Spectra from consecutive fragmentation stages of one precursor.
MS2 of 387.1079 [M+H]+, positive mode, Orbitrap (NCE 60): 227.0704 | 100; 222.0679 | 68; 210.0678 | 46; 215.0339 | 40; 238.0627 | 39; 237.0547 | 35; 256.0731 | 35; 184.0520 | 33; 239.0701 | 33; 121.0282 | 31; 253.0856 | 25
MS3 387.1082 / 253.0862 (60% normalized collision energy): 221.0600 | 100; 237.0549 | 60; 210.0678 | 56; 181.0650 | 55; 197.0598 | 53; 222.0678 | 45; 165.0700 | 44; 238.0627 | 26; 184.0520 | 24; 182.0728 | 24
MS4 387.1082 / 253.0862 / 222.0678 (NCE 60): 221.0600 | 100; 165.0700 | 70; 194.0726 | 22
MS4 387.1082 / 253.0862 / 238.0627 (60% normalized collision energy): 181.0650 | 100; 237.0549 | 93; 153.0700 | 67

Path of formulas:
C20H19O8+, minus C4H6O5 gives C16H13O3+, minus CH3O gives C15H10O2+
C20H19O8+, minus C4H6O5 gives C16H13O3+, minus CH3 gives C15H10O3+
Question: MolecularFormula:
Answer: C20H18O8
Question: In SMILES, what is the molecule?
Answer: COc1cc(C2=CC(=O)OC2CC(=O)O)c(OC)c(O)c1-c1ccc(O)cc1
